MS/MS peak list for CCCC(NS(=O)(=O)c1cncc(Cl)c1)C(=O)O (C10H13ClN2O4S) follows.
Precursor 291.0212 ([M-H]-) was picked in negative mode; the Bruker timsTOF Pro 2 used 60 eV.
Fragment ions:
mz = { 77.9658,78.9738,79.9803,91.0308,111.9960,127.0066,127.9903,190.9689 };
intensity = { 100.0,3.3,13.6,18.3,77.2,74.9,5.5,39.4 };
annotation = ["NO2S-","HNO2S-","H2NO2S-","","C5H3ClN-","","","C5H4ClN2O2S-"]
Collision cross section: 157.4
